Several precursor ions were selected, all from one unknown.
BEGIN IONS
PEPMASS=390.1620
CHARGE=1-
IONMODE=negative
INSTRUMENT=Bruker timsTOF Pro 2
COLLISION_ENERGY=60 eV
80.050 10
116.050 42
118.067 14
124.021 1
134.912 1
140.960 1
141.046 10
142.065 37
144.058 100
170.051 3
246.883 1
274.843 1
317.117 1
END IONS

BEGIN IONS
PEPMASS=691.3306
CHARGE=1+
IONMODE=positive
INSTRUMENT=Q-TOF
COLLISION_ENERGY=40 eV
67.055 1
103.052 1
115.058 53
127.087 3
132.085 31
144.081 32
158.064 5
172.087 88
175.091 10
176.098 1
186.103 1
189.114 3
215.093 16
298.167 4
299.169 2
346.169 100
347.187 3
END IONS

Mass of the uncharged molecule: 345.1638 from 390.1620 as [M+HCOO]-; 345.1617 from 691.3306 as [2M+H]+.
Q: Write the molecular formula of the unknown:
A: C17H23N5OS
Q: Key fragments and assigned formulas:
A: from the [2M+H]+ precursor, 346.169 C17H24N5OS+; 215.093 C11H11N4O+; 172.087 C10H10N3+; 132.085 C6H14NS+; 115.058 C6H11S+
Q: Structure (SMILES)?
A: CSC1(CNC(=O)NC(C)c2ccc(-n3ccnn3)cc2)CCC1
Q: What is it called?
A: 3-{[1-(methylsulfanyl)cyclobutyl]methyl}-1-{1-[4-(1H-1,2,3-triazol-1-yl)phenyl]ethyl}urea
